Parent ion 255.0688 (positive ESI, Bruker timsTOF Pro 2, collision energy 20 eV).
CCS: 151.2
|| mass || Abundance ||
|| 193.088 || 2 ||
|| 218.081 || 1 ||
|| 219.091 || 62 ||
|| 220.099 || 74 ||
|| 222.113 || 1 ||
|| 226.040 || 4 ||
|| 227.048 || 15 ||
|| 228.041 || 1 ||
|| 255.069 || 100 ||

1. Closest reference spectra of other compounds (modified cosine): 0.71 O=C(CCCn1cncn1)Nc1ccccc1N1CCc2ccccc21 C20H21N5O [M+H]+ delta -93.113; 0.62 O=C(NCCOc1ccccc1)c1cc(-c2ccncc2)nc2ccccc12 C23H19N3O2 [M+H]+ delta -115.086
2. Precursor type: [M+H-H2O]+
3. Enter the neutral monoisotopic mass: 272.0716
4. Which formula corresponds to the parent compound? C15H13ClN2O
5. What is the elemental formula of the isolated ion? C15H12ClN2+
6. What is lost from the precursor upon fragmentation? Cl (a chlorine radical) to 220.099, ClH (hydrogen chloride) to 219.091
7. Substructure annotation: alcohol, aniline nitrogen, nitrile, benzene ring, aryl chloride
8. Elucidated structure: N#Cc1ccccc1CNc1cc(CO)ccc1Cl
9. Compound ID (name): 2-({[2-chloro-5-(hydroxymethyl)phenyl]amino}methyl)benzonitrile
